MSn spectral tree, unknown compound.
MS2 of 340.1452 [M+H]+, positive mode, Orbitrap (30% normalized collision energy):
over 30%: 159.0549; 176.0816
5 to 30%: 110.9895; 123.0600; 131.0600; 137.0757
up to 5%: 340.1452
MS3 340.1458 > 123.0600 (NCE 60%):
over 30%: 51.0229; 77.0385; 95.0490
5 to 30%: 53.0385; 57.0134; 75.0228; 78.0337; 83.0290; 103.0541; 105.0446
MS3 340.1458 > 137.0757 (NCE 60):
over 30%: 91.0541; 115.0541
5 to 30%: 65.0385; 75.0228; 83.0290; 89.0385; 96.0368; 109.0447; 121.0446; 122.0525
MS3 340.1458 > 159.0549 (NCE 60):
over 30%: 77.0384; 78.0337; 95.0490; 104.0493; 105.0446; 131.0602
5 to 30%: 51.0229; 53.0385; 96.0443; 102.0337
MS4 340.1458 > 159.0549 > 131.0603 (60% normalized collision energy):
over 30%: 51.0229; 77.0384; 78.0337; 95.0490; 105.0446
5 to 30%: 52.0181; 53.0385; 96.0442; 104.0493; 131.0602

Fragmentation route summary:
C19H19FN3O2+ -(C11H11N3O2)-> C8H8F+
C19H19FN3O2+ -(C10H9N3O2)-> C9H10F+
C19H19FN3O2+ -(C10H12FNO)-> C9H7N2O+ -(CO)-> C8H7N2+
formula: C19H18FN3O2
smiles: c1cc(CCC(=O)NCc2nccnc2-c2ccoc2)cc(C)c1F
